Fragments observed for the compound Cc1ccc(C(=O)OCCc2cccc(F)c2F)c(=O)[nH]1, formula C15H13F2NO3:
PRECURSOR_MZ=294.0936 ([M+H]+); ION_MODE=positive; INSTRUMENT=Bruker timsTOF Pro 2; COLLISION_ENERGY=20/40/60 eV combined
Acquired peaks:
80.050|5 (C5H6N+); 101.039|10 (C8H5+)
108.045|9; 121.045|4
136.040|100; 141.052|22 (C8H7F2+)
294.095|4 (C15H14F2NO3+)
CCS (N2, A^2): 160.4
